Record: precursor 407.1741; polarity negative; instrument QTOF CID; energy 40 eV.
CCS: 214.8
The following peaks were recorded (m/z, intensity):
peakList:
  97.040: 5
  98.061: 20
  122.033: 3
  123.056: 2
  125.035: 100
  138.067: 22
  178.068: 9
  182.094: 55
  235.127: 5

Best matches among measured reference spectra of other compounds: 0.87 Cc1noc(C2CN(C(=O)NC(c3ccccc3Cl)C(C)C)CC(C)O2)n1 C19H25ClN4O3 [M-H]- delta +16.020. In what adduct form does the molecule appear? [M+HCOO]-. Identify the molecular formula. C18H23FN4O3. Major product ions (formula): 235.127 C13H16FN2O-, 182.094 C8H12N3O2-, 178.068 C10H9FNO-, 138.067 C6H8N3O-, 125.035 C5H5N2O2-, 98.061 C5H8NO-, 97.040 C4H5N2O-. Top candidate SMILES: Cc1noc(C2CN(C(=O)NC(C)c3ccc(F)c(C)c3)CC(C)O2)n1.
